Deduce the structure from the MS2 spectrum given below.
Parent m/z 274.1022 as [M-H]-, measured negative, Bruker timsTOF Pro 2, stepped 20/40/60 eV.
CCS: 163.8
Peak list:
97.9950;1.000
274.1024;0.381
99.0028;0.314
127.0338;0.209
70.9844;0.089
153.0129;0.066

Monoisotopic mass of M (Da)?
275.1092
Which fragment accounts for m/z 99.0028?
C3H3N2S-
Identify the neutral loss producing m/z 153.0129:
C8H11N
Based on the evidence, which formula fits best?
C14H17N3OS
How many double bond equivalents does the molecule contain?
8
Inferred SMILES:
CC(Sc1ncc[nH]1)C(=O)NC(C)c1ccccc1
